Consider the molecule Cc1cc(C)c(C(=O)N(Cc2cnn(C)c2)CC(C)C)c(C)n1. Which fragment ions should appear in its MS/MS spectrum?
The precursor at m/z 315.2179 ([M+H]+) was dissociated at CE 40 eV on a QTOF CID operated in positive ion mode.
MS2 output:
                m/z  relative abundance                 Ion
            93.0707                0.02
            95.0615                0.29             C5H7N2+
           103.0556                0.02               C8H7+
           120.0816                0.33             C8H10N+
           148.0763                1.00            C9H10NO+
           150.0922                0.04            C9H12NO+
           177.1030                0.02          C10H13N2O+
           221.1656                0.16          C13H21N2O+
           242.1295                0.08          C14H16N3O+
           315.2191                0.02          C18H27N4O+
